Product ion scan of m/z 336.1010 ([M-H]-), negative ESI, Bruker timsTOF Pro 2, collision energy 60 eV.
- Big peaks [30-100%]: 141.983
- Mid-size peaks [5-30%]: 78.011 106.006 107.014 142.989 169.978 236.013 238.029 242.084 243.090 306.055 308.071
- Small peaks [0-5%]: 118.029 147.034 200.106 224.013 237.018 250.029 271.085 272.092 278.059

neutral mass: 337.1081
formula: C17H20ClNO4
smiles: C(C)Oc1cc(C(=O)N2CC3CC4CC3C2C4O)cc(Cl)c1O
